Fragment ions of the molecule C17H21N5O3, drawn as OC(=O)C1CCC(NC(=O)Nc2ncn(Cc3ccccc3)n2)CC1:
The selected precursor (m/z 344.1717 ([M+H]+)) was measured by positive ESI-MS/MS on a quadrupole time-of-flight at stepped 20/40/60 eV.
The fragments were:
Product m/z  Relative intensity
91.0554  1.00
344.1725  0.76
218.1044  0.44
175.0989  0.21
201.0780  0.06
81.0709  0.03
